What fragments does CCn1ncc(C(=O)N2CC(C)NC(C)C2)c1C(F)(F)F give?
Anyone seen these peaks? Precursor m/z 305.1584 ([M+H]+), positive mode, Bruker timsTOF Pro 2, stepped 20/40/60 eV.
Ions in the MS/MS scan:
87.004/94, 143.006/118 (C5HF2N2O+), 163.012/1000 (C5H2F3N2O+), 191.044/956 (C7H6F3N2O+)
248.101/109 (C10H13F3N3O+), 285.153/181 (C13H19F2N4O+), 288.132/36 (C13H17F3N3O+), 305.158/383 (C13H20F3N4O+)
CCS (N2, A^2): 169.9
